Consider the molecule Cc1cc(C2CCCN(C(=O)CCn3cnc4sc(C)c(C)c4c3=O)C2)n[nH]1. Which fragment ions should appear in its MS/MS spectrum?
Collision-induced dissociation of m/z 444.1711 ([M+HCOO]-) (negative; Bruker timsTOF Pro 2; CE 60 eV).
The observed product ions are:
102.036 8 C7H4N-
117.045 7 C7H5N2-
179.029 100 C8H7N2OS-
181.037 5
326.080 4
Ion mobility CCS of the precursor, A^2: 211.7
